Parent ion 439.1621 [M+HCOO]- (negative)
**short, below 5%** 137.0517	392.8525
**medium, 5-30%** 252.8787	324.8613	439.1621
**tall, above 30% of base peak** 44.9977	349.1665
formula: C18H23FN4O5
class: Diazinanes / Piperazines
smiles: N1(c2ccc(N3CC(CNC(C)=O)OC3=O)cc2F)CCN(C(=O)CO)CC1
name: Eperezolid
instrument: Orbitrap ID-X
collision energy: NCE 15/20/60 merged
